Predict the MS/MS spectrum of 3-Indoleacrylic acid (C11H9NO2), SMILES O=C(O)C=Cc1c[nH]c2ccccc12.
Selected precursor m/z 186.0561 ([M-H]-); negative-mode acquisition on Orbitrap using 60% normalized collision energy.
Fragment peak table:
strong (>30%): 142.0653 [C10H8N-]
medium (5-30%): 116.0499 [C8H6N-]
weak (<5%): 140.0498 [C10H6N-]
